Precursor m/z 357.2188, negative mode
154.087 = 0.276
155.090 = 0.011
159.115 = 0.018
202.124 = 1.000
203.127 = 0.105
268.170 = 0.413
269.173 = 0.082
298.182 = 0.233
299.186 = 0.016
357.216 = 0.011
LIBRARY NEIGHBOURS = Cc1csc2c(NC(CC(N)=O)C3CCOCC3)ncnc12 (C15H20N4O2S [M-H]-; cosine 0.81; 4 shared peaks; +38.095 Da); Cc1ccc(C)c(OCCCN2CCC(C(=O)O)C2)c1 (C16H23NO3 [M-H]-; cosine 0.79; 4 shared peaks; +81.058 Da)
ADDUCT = [M-H]-
FORMULA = C21H30N2O3
SMILES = NC(=O)CC(NC(=O)c1ccc(C2CCCCC2)cc1)C1CCOCC1
INSTRUMENT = Bruker timsTOF Pro 2
COLLISION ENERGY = 40 eV
CCS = 203.4
